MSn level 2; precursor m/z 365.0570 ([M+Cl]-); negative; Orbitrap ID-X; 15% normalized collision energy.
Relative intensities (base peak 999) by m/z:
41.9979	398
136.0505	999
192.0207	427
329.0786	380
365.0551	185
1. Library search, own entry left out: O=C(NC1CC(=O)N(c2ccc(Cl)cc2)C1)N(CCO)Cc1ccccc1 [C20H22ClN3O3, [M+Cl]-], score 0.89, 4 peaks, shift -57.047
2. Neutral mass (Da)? 330.0884
3. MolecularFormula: C16H15ClN4O2
4. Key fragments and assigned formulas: 329.0786 C16H14ClN4O2-; 136.0505 C6H6N3O-; 41.9979 CNO-
5. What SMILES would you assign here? O=C(Nc1cccnc1)NC1CC(=O)N(c2ccc(Cl)cc2)C1
